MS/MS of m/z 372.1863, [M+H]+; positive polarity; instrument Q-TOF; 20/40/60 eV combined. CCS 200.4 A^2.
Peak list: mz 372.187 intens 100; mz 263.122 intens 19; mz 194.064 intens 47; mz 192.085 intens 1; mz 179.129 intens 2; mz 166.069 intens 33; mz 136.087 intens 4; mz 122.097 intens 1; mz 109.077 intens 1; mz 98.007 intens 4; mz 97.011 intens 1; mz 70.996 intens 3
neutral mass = 371.1780
precursor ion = C19H26N5OS+
fragments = 263.122 C14H19N2OS+; 194.064 C10H12NOS+; 166.069 C9H12NS+
formula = C19H25N5OS
name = 4-[4-(2-cyclopentyl-4-methyl-1,3-thiazole-5-carbonyl)piperazin-1-yl]-2-methylpyrimidine
smiles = Cc1nccc(N2CCN(C(=O)c3sc(C4CCCC4)nc3C)CC2)n1
